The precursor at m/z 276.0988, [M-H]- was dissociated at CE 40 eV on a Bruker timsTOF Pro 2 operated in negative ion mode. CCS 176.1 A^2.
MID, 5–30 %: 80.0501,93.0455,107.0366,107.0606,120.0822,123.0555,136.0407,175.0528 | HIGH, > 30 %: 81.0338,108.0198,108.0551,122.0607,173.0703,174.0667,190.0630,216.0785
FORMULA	C13H15N3O4
SMILES	Cc1cc(C(=O)Nc2cnn(C(C)(C)C(=O)O)c2)co1
